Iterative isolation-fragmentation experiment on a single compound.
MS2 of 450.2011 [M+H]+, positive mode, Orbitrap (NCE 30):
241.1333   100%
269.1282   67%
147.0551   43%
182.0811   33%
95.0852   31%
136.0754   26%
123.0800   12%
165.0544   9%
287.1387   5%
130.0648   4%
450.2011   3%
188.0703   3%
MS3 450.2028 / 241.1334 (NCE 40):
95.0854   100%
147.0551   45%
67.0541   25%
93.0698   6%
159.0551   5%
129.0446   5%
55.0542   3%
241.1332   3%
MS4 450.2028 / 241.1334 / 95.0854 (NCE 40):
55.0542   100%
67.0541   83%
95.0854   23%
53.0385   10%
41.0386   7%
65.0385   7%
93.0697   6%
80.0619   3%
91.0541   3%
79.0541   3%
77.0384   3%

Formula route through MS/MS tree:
C25H28N3O5+, minus C10H11NO4 gives C15H17N2O+, minus C8H6N2O gives C7H11+
Question: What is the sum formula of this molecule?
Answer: C25H27N3O5
Question: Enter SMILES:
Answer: C1CC(C(=O)NC(Cc2ccc(O)cc2)C(=O)O)CCC1Cn1cnc2ccccc2c1=O
